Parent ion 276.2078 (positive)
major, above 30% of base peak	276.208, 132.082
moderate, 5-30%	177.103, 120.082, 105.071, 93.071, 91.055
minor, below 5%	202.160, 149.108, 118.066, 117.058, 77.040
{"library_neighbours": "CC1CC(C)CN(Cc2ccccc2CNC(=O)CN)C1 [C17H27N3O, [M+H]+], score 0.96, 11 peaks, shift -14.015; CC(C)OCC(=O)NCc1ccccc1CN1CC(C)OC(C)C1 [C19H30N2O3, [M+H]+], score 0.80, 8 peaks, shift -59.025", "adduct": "[M+H]+", "formula": "C16H25N3O", "fragments": "177.103 C10H13N2O+; 132.082 C9H10N+; 120.082 C8H10N+; 105.071 C8H9+; 93.071 C7H9+", "smiles": "CC1CCCN(Cc2ccccc2CNC(=O)CN)C1", "instrument": "Bruker timsTOF Pro 2", "collision_energy": "stepped 20/40/60 eV", "ccs": "164.9"}
